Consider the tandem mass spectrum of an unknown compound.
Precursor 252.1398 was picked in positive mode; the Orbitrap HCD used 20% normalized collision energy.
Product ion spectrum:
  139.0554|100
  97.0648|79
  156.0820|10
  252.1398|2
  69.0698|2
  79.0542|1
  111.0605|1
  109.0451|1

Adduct [M+H]+ -> M = 252.1398 - 1.0073 = 251.1325 Da
5 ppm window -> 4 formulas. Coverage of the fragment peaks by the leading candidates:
C7H18FN7S -1.3 ppm, 2%
C14H18FNO2 +1.5 ppm, 100%
C11H19F2NO3 -3.1 ppm, 42%
C9H19ClFN5 +4.9 ppm, 52%
C14H18FNO2 accounts for m/z 97.0648 as C6H9O+, something the runner-up C9H19ClFN5 cannot do.
Assigned: C14H18FNO2; ppm error +1.5; rings + double bonds 6.
Observed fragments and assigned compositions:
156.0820 C8H11FNO+, loss of C6H8O
139.0554 C8H8FO+, loss of C6H11NO
97.0648 C6H9O+, loss of C8H10FNO
Matched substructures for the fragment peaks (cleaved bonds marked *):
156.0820 *NCc1cc(F)ccc1OC
139.0554 *Cc1cc(F)ccc1OC
97.0648 *C(=O)C1CC1(C)C
Best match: COc1ccc(F)cc1CNC(=O)C1CC1(C)C [C14H18FNO2]
